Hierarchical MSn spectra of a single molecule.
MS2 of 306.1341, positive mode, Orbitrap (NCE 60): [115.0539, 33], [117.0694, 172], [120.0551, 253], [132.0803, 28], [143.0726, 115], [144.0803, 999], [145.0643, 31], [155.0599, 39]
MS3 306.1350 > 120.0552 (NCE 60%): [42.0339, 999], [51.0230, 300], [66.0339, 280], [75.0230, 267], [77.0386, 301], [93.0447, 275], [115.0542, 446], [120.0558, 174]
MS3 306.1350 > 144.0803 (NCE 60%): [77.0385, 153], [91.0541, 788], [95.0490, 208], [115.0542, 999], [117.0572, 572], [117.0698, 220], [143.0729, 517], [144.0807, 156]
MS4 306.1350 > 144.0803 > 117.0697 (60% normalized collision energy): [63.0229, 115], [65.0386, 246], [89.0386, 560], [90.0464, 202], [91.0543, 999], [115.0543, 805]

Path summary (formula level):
C17H16N5O+ -(C11H10N2O)-> C6H6N3+
C17H16N5O+ -(C7H6N4O)-> C10H10N+ -(CHN)-> C9H9+
ADDUCT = [M+H]+
FORMULA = C17H15N5O
SMILES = O=C(NCCc1c[nH]c2ccccc12)c1ccc2nccn2n1
